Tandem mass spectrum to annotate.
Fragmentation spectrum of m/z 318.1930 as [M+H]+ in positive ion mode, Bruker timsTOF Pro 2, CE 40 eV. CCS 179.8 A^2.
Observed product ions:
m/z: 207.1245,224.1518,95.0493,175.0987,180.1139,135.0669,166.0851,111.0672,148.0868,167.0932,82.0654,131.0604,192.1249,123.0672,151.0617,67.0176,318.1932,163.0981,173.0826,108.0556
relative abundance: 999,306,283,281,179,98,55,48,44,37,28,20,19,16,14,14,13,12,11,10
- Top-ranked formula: C16H23N5O2
- Proposed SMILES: COC1CC(CNC(=O)C=C2CCC2)N(c2cc(N)ncn2)C1
